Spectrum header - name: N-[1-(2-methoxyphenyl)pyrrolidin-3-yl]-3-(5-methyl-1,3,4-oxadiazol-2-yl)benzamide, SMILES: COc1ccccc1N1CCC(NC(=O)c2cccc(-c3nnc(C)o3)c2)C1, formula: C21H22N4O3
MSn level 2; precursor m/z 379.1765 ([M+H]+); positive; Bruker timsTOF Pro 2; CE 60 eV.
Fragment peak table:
tall (> 30 %): 133.053, 90.034 [C6H4N+], 118.029 [C7H4NO+], 159.056 [C9H7N2O+], 187.051 [C10H7N2O2+], 160.076 [C10H10NO+], 120.045 [C7H6NO+], 121.052.
CCS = 199.1
